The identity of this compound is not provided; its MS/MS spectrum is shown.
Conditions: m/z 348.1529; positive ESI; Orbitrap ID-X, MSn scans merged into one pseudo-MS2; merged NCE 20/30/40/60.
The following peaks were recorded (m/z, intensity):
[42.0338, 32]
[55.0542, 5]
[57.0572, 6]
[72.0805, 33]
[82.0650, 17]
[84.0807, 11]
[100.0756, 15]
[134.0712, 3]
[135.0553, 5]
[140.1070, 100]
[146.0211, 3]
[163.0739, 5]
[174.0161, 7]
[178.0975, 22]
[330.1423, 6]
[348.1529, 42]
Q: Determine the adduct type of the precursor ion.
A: [M+H]+
Q: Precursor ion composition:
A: C15H21F3N3O3+
Q: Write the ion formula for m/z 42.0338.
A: C2H4N+
Q: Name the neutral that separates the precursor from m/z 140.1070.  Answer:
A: C7H7F3N2O2
Q: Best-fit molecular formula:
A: C15H20F3N3O3
Q: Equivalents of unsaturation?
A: 6
Q: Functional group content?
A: amide; alcohol; tertiary amine; pyridine; morpholine; trifluoromethyl
Q: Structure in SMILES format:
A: CC1COCC(CO)(CNC(=O)c2ccnc(C(F)(F)F)c2)N1C
